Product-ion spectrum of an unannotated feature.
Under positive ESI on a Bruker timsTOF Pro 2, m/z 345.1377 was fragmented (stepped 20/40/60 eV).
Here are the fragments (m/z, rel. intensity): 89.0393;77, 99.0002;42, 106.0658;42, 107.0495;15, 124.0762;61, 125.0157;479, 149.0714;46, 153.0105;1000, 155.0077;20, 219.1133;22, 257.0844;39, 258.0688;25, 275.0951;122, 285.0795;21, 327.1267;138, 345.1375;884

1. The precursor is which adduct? [M+H]+
2. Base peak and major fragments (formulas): 327.1267 C19H20ClN2O+; 275.0951 C15H16ClN2O+; 153.0105 C8H6ClO+; 125.0157 C7H6Cl+; 89.0393 C7H5+
3. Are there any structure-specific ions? 125.0157 = chlorobenzyl
4. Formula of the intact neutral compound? C19H21ClN2O2
5. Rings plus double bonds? 10
6. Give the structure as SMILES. Cc1ccc(NC(=O)C(C)C)cc1NC(=O)c1cccc(C)c1Cl
